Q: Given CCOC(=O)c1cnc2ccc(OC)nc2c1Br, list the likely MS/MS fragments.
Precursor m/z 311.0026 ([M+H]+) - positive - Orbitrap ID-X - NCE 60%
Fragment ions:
m/z: 130.0525, h: 61 | m/z: 131.0603, h: 92 | m/z: 132.0681, h: 65 | m/z: 159.0552, h: 56 | m/z: 160.0631, h: 35 | m/z: 175.0502, h: 100 | m/z: 254.9761, h: 92 | m/z: 282.9712, h: 64
